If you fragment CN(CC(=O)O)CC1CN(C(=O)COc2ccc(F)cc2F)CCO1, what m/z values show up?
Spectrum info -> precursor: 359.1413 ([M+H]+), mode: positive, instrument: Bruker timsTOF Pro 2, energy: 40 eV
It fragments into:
70.0647 (6) "C4H8N+"
74.0599 (16) "C3H8NO+"
82.0647 (8) "C5H8N+"
84.0443 (3) "C4H6NO+"
84.0805 (8) "C5H10N+"
85.0526 (6) "C4H7NO+"
86.0597 (9) "C4H8NO+"
99.0679 (6) "C5H9NO+"
100.0759 (24) "C5H10NO+"
102.0553 (43) "C4H8NO2+"
112.0761 (9) "C6H10NO+"
115.0363 (4) "C6H5F2+"
116.0708 (3) "C5H10NO2+"
128.0712 (100) "C6H10NO2+"
132.0658 (6) "C5H10NO3+"
141.0785 (13) "C7H11NO2+"
143.0309 (32) "C7H5F2O+"
171.1128 (5) "C8H15N2O2+"
214.0674 (4) "C10H10F2NO2+"
215.0530 (6) "C10H9F2O3+"
